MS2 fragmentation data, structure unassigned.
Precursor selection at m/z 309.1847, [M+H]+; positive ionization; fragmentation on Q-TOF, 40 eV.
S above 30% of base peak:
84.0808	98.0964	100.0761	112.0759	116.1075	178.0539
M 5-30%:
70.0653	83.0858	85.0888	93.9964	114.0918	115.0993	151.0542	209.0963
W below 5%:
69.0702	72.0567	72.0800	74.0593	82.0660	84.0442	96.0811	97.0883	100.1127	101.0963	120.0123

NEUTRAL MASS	308.1770
PRECURSOR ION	C13H29N2O4S+
FRAGMENTS	178.0539 C6H12NO3S+, 116.1075 C6H14NO+, 114.0918 C6H12NO+, 112.0759 C6H10NO+, 100.0761 C5H10NO+, 98.0964 C6H12N+, 84.0808 C5H10N+, 83.0858 C6H11+
FORMULA	C13H28N2O4S
RDBE	1
GROUPS	alcohol, sulfonamide, morpholine
SMILES	CC1CN(S(=O)(=O)N(C)C(CO)C(C)(C)C)C(C)CO1
